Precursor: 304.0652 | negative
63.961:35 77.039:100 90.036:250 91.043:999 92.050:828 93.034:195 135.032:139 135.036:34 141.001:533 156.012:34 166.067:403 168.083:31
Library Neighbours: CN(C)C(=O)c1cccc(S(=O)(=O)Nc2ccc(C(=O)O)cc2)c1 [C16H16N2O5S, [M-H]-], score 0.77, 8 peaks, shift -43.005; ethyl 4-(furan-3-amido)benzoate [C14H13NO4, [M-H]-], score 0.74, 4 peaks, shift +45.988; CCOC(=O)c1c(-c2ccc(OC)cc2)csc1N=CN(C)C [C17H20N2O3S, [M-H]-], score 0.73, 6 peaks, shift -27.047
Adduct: [M-H]-
Formula: C15H15NO4S
Groups: ester; aniline nitrogen; sulfonamide; benzene ring
Smiles: c1(S(=O)(=O)Nc2cccc(C(=O)OCC)c2)ccccc1
Instrument: Bruker timsTOF Pro 2
Collision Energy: 60 eV
Ccs: 171.1
